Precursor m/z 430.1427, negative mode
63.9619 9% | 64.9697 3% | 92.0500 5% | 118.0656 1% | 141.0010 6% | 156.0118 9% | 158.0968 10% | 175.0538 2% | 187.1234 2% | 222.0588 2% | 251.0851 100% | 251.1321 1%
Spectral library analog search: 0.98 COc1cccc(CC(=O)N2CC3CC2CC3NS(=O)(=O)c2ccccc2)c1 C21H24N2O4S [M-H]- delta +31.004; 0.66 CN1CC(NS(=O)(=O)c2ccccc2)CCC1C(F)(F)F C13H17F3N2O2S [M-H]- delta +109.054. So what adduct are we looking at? [M-H]-. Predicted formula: C21H25N3O5S. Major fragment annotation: 251.0851 C12H15N2O2S-; 156.0118 C6H6NO2S-; 63.9619 O2S-. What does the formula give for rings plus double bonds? 11. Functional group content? methoxy; sulfonamide; urea; benzene ring; piperidine; pyrrolidine. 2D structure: COc1cc(NC(=O)N2CC3CC2CC3NS(=O)(=O)c2ccccc2)cc(OC)c1. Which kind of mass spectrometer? Orbitrap ID-X. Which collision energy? NCE 60%.
